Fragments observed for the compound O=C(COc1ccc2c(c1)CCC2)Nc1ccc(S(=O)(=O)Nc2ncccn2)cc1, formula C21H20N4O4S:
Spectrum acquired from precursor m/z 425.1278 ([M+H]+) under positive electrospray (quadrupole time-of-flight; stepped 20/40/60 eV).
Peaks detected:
major (above 30% of base peak): [425.1297]
moderate (5-30%): [227.0934 / 147.0814 / 133.0642 / 105.0681 / 104.0504 / 96.0564]
minor (below 5%): [238.1238 / 145.0663 / 132.0500 / 117.0705 / 106.0666]
